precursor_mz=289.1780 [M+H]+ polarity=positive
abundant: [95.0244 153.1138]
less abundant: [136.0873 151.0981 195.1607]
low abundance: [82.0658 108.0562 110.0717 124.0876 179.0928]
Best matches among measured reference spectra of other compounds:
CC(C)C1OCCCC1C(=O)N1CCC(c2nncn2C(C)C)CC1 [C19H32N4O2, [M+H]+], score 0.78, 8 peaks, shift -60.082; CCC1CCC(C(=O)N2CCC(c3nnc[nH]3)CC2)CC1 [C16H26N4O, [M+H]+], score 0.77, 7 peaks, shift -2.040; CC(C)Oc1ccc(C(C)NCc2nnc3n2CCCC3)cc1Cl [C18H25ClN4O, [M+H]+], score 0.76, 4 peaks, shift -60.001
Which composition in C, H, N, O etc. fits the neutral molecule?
C14H20N6O
Formula, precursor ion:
C14H21N6O+
Which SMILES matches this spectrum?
n1ncn(C(C)C)c1C1CCN(C(=O)c2cn[nH]c2)CC1
Instrument:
Bruker timsTOF Pro 2
Which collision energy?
40 eV
Collision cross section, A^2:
168.2
